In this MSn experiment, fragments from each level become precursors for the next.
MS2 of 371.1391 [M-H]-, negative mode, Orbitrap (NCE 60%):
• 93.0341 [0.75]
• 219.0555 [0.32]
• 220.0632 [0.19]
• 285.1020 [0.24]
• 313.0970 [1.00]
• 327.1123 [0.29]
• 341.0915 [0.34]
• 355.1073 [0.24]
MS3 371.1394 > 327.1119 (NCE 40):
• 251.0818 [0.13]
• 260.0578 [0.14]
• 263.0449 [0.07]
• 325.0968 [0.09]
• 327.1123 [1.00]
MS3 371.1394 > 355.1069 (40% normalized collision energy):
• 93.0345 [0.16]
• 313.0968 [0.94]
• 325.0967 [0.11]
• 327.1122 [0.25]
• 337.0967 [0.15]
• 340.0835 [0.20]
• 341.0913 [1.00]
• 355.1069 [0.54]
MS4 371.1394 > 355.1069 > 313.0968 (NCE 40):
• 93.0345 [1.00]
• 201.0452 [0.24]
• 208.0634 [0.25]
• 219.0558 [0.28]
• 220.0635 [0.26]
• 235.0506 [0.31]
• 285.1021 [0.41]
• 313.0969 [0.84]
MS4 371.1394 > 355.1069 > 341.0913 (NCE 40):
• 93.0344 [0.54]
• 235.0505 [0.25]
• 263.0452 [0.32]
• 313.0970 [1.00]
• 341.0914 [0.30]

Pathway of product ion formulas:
C23H19N2O3- -(C2H4O)-> C21H15N2O2-
C23H19N2O3- -(CH4)-> C22H15N2O3- -(C2H2O)-> C20H13N2O2-
C23H19N2O3- -(CH4)-> C22H15N2O3- -(CH2)-> C21H13N2O3-
- Top-ranked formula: C23H20N2O3
- Any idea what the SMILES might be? COc1cc2nccc(Nc3cccc(Oc4ccccc4)c3)c2cc1OC
